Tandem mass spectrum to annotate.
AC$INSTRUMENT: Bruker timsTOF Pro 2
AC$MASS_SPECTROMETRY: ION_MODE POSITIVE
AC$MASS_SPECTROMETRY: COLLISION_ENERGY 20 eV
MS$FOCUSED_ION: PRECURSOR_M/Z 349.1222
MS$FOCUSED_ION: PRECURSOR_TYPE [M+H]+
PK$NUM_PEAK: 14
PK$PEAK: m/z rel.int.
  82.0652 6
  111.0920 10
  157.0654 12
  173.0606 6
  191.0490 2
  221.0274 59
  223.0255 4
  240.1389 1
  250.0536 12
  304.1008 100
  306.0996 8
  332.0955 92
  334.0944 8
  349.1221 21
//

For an [M+H]+ ion, the uncharged species has mass 349.1222 - 1.0073 = 348.1149 Da.
At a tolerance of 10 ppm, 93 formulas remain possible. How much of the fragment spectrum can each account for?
C10H26ClN4O3PS -0.7 ppm, 94%
C9H22ClFN6O3S +0.7 ppm, 92%
C15H14F2N6O2 +0.8 ppm, 93%
C17H18ClFN4O -1.1 ppm, 93%
C17H20N2O4S +1.6 ppm, 94%
Candidates C17H20N2O4S and C10H26ClN4O3PS share identical fragment coverage; final call C17H20N2O4S (+1.6 ppm, RDBE 9).
Working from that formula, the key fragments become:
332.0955 C17H18NO4S+, loss of ammonia (H3N)
304.1008 C16H18NO3S+, loss of formamide (or NH3 + CO) (CH3NO)
250.0536 C12H12NO3S+, loss of C5H9NO
221.0274 C11H9O3S+, loss of C6H12N2O
157.0654 C11H9O+, loss of C6H12N2O3S
The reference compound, c12ccc(OC)cc1ccc(S(=O)(=O)N1CCC(C(N)=O)CC1)c2, has the formula C17H20N2O4S.
